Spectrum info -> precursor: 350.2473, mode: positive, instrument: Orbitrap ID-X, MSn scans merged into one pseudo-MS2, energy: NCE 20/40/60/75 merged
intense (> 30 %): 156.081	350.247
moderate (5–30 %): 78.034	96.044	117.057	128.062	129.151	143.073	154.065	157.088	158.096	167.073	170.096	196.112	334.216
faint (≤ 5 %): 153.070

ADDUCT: [M+H]+
NEUTRAL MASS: 349.2406
FORMULA: C24H31NO
CLASS: Lipids and lipid-like molecules > Steroids and steroid derivatives > Androstane steroids
GROUPS: alcohol; pyridine; steroid-type tetracycle
SMILES: CC12CCC(O)CC1=CCC1C2CCC2(C)C(c3cccnc3)=CCC12
NAME: Abiraterone
